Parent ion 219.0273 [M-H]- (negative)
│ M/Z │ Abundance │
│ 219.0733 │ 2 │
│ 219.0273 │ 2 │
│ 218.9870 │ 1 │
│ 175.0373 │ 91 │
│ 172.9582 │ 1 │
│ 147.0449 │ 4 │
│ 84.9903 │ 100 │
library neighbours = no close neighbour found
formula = C9H7F3O3
fragments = 175.0373 C8H6F3O-, 84.9903 CF3O-
groups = carboxylic acid, benzene ring, trifluoromethyl
smiles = O=C(O)Cc1ccc(OC(F)(F)F)cc1
name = 4-(Trifluoromethoxy)phenylacetic acid
instrument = Orbitrap ID-X
collision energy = NCE 15%
